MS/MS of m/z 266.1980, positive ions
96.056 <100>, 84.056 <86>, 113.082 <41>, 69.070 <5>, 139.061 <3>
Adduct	[M+H]+
Formula	C13H23N5O
Smiles	CC1CC(C)CC(NC(=O)NCc2ncnn2C)C1
Name	1-(3,5-dimethylcyclohexyl)-3-[(1-methyl-1H-1,2,4-triazol-5-yl)methyl]urea
Instrument	Bruker timsTOF Pro 2
Collision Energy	40 eV
Ccs	169.8
